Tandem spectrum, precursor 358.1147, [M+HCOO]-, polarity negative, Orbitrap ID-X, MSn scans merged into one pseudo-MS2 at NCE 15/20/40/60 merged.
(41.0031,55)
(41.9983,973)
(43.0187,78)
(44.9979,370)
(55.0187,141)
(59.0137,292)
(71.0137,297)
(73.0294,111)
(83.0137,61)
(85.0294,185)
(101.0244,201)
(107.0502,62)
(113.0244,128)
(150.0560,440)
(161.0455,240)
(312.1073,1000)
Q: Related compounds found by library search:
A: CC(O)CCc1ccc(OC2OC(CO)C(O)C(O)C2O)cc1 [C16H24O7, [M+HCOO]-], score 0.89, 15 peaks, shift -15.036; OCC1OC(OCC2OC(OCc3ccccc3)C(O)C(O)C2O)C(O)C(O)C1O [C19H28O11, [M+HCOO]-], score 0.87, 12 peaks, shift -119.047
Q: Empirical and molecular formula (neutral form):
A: C14H19NO7
Q: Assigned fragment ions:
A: 312.1073 C14H18NO7-; 150.0560 C8H8NO2-; 41.9983 CNO-
Q: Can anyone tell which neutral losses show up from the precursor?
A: CH2O2 (formic acid from the adduct) to 312.1073
Q: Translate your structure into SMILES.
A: NC(=O)C(OC1OC(CO)C(O)C(O)C1O)c1ccccc1
